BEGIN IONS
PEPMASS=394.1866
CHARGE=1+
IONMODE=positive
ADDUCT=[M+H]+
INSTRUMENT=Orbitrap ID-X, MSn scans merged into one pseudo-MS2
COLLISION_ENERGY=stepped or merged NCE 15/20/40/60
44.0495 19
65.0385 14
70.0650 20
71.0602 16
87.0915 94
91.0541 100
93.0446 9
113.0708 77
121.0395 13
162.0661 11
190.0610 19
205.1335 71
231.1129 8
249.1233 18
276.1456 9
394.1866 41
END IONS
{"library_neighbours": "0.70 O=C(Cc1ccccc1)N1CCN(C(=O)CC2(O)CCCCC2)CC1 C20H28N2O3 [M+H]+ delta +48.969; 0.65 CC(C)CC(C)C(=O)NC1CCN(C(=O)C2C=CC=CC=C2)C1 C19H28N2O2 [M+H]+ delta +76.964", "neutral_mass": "393.1801", "formula": "C21H23N5O3", "groups": "amide; urea; benzene ring; piperazine; furan; pyrazole", "smiles": "Cn1cc(NC(=O)N2CCN(C(=O)Cc3ccccc3)CC2)c(-c2ccco2)n1"}
